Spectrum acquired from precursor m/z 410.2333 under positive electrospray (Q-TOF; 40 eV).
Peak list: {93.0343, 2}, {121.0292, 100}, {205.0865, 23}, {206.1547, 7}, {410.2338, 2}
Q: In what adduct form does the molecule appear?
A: [M+H]+
Q: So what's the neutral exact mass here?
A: 409.2253
Q: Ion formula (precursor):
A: C25H32NO4+
Q: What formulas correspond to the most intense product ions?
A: 206.1547 C13H20NO+; 205.0865 C12H13O3+; 121.0292 C7H5O2+
Q: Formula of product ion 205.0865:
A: C12H13O3+
Q: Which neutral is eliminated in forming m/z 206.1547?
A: C12H12O3
Q: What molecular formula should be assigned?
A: C25H31NO4
Q: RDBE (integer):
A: 11
Q: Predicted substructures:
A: amide, alcohol, benzene ring, piperidine
Q: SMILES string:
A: O=C(c1ccc(OC2CCOCC2)cc1)N1CCC(CO)(Cc2ccccc2)CC1
